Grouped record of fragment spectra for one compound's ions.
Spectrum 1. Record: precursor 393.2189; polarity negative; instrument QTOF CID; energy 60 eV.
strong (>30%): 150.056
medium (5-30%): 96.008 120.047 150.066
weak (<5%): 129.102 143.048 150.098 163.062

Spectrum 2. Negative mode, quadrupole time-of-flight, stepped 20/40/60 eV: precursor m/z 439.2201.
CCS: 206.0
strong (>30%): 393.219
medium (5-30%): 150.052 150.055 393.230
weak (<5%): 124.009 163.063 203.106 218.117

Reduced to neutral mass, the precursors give 394.2262 from 393.2189 as [M-H]-; 394.2219 from 439.2201 as [M+HCOO]-.
1. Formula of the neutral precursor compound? C24H30N2O3
2. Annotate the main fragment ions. from the [M-H]- precursor, 163.062 C9H9NO2-, 150.066 C9H10O2-, 150.056 C8H8NO2-, 129.102 C6H13N2O-, 96.008 C4H2NO2-
3. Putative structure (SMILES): CC(C)CC(C(=O)NC1CCCc2ccccc21)N1C(=O)C2CC=CCC2C1=O
